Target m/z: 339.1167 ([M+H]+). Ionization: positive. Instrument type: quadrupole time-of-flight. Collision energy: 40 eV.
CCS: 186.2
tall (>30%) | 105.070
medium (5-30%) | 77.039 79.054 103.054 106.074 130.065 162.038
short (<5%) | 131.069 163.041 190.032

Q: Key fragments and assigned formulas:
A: 162.038 C9H8NS+, 130.065 C9H8N+, 105.070 C8H9+
Q: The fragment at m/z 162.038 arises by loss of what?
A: C10H11NO2
Q: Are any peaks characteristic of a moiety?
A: 77.039 = phenyl
Q: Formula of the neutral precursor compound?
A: C19H18N2O2S
Q: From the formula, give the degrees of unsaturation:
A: 12
Q: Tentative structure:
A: N(Cc1ccccc1C)C(=O)Cn1cc(-c2ccccc2)sc1=O
